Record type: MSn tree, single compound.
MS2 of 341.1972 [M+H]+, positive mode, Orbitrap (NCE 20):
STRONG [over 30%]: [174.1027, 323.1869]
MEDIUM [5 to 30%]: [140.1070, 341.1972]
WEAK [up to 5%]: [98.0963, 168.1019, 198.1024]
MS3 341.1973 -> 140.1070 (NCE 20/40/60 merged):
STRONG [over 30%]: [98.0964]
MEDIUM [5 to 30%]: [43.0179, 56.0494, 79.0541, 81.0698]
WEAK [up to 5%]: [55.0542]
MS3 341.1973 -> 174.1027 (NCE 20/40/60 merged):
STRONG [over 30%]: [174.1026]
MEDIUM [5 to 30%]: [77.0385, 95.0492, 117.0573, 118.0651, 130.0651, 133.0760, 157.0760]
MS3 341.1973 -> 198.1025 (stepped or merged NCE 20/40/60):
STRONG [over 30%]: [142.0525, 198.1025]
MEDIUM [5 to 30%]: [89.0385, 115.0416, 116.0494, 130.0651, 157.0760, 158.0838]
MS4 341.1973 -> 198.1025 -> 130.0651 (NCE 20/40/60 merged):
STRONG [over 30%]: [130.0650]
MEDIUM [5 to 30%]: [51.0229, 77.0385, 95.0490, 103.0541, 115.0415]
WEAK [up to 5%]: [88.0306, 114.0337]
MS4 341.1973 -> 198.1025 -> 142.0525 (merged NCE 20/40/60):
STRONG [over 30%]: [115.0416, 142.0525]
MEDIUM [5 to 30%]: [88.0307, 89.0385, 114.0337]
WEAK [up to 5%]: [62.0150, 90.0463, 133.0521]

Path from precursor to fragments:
C19H25N4O2+ -(C11H11N3O)-> C8H14NO+
C19H25N4O2+ -(C9H13NO2)-> C10H12N3+
C19H25N4O2+ -(C7H13NO2)-> C12H12N3+ -(C3H4N2)-> C9H8N+
C19H25N4O2+ -(C7H13NO2)-> C12H12N3+ -(C3H6N)-> C9H6N2+
Top-ranked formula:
C19H24N4O2
What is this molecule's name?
1-acetamido-N-(5-methyl-1-phenyl-1H-pyrazol-3-yl)cyclohexane-1-carboxamide
Top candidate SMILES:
CC(=O)NC1(C(=O)Nc2cc(C)n(-c3ccccc3)n2)CCCCC1
